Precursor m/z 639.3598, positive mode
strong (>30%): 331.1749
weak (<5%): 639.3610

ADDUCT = [2M+Na]+
NEUTRAL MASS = 308.1848
FORMULA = C15H24N4O3
FRAGMENTS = 331.1749 C15H24N4NaO3+
INSTRUMENT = Bruker timsTOF Pro 2
COLLISION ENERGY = 20 eV
CCS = 245.2
